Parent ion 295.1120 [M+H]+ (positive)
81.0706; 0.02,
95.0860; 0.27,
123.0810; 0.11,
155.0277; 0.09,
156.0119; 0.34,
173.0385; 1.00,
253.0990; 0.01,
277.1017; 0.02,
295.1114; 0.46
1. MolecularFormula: C14H18N2O3S
2. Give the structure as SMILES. Cc1nc(CNC(=O)CC2=CCCCC2)sc1C(=O)O
3. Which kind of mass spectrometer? Bruker timsTOF Pro 2
4. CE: 20 eV
5. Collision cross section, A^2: 171.7
